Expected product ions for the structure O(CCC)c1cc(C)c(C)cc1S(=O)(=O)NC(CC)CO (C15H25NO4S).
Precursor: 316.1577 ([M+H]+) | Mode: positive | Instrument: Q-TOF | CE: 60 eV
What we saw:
**over 30%** 77.0393 [C6H5+],91.0547 [C7H7+],92.0621 [C7H8+]
**5 to 30%** 79.0548,93.0696 [C7H9+],97.0110,105.0702 [C8H9+],107.0495,109.0654,121.0654 [C8H9O+],123.0272 [C7H7S+],125.0424 [C7H9S+],141.0374 [C7H9OS+],165.0375 [C9H9OS+]
**up to 5%** 81.0708,124.0342 [C7H8S+]
